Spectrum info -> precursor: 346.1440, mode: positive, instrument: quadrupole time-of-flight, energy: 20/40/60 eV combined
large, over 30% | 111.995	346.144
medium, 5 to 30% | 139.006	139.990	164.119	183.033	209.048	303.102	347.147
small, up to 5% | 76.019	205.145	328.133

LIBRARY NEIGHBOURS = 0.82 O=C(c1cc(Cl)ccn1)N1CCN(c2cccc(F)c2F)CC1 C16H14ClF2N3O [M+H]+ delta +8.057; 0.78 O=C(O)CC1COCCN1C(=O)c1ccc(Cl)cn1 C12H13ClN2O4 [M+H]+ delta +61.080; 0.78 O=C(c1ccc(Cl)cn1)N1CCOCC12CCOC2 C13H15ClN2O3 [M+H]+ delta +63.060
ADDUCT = [M+H]+
FORMULA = C17H20ClN5O
PRECURSOR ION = C17H21ClN5O+
SMILES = CC1(c2cc(N3CCN(C(=O)c4ccc(Cl)cn4)CC3)[nH]n2)CC1
